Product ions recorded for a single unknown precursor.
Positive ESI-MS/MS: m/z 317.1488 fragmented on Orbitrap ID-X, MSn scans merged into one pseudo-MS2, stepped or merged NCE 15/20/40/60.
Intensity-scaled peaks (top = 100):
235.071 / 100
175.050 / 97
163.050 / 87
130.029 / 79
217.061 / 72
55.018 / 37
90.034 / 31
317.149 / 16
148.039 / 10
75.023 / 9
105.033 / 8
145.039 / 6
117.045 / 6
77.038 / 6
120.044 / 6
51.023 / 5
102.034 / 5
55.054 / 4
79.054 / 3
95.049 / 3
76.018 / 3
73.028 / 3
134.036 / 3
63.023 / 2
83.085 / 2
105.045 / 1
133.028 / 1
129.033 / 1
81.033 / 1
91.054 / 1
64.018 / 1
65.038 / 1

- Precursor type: [M+H]+
- what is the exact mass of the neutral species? 316.1423
- Report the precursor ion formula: C17H21N2O4+
- Peak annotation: 235.071 C11H11N2O4+; 175.050 C9H7N2O2+; 163.050 C8H7N2O2+
- m/z 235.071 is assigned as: C11H11N2O4+
- Which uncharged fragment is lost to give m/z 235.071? C6H10
- Indicative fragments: 77.038 = phenyl
- Formula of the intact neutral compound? C17H20N2O4
- Rings/DBs: 9
- What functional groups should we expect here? ester, benzene ring
- Suggested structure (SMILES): O=C(CCn1[nH]c(=O)c2ccccc2c1=O)OC1CCCCC1
